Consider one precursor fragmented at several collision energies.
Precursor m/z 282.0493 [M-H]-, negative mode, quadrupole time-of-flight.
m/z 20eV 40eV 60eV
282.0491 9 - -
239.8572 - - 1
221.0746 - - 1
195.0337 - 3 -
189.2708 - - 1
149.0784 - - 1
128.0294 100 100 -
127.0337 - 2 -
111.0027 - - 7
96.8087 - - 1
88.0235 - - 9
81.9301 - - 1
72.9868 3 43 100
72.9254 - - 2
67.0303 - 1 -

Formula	C10H13N5OS2
Smiles	CCc1nnc(NC(=O)NCc2cnc(C)s2)s1
